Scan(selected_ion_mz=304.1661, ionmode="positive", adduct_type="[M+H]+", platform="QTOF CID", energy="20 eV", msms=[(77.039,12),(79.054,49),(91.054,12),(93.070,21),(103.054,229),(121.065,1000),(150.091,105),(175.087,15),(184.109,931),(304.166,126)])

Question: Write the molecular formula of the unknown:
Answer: C16H21N3O3
Question: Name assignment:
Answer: 2-({[5-(oxan-4-yl)-1,2,4-oxadiazol-3-yl]methyl}amino)-2-phenylethan-1-ol
Question: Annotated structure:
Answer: OCC(NCc1noc(C2CCOCC2)n1)c1ccccc1
